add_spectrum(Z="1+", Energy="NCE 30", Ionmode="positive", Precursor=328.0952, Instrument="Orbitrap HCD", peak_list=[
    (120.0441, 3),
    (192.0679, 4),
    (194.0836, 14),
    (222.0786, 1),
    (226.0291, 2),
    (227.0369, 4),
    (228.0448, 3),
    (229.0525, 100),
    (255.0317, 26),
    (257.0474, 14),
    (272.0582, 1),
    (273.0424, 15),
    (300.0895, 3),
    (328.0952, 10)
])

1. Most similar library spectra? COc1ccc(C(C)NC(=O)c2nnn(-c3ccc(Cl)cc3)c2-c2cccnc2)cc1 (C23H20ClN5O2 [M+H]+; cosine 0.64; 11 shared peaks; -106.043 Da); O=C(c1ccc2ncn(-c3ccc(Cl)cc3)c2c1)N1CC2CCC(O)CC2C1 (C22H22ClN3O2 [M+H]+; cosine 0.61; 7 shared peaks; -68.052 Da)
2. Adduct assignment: [M+H]+
3. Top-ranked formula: C16H14ClN5O
4. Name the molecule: 1-(3-CHLOROPHENYL)-N-ETHYL-5-(PYRIDIN-3-YL)-1H-1,2,3-TRIAZOLE-4-CARBOXAMIDE
5. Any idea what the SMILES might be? CCNC(=O)c1nnn(-c2cccc(Cl)c2)c1-c1cccnc1
